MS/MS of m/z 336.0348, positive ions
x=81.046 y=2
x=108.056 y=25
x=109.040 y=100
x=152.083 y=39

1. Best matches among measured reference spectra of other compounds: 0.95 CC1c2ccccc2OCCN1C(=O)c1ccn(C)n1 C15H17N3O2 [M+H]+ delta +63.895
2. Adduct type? [M+H]+
3. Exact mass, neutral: 335.0269
4. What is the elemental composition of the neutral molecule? C14H14BrN3O2
5. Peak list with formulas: 152.083 C7H10N3O+, 109.040 C5H5N2O+, 108.056 C5H6N3+
6. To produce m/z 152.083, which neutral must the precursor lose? C7H5BrO
7. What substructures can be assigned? amide, benzene ring, imidazole, aryl bromide
8. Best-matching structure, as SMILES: Cn1cnc(C(=O)N2CCOc3ccc(Br)cc3C2)c1
9. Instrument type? Bruker timsTOF Pro 2
10. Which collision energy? 40 eV
11. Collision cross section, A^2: 167.2
